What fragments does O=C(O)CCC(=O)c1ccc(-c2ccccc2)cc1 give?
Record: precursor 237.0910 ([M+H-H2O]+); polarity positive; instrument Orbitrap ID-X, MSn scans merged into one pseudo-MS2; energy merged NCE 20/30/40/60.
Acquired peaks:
strong (>30%): 152.062 153.070 181.064 237.090
medium (5-30%): 171.080 178.078 181.101 189.070 191.085
